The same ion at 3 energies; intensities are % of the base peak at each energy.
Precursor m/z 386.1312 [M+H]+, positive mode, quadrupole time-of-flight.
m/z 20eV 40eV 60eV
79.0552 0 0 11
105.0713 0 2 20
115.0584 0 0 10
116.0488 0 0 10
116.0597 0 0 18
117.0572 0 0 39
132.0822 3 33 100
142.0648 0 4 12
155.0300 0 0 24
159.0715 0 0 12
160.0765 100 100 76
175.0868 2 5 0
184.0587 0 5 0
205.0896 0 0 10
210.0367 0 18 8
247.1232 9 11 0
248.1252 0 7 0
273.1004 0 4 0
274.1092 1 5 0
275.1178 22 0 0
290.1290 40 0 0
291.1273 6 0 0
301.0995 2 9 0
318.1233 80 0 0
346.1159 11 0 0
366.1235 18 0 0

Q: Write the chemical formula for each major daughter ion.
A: 366.1235 C20H17FN3O3+; 346.1159 C20H16N3O3+; 318.1233 C19H16N3O2+; 290.1290 C18H16N3O+; 275.1178 C18H15N2O+; 247.1232 C17H15N2+; 210.0367 C10H6F2NO2+; 142.0648 C10H8N+
Q: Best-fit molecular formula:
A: C20H17F2N3O3
Q: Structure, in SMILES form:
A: CC(NC(=O)c1cc2c(OC(F)F)cccc2[nH]1)c1ccc2c(c1)CC(=O)N2
